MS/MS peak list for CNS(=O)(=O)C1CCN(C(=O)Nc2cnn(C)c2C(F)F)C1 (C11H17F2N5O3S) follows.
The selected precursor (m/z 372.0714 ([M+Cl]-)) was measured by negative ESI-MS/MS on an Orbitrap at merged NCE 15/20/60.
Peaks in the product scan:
163.054 100 C5H11N2O2S-
336.095 63 C11H16F2N5O3S-
93.996 56 CH4NO2S-
372.071 17
232.120 13
199.031 11
64.970 7 HO2S-
82.960 3
316.088 3 C11H15FN5O3S-
63.962 3 O2S-
139.040 2
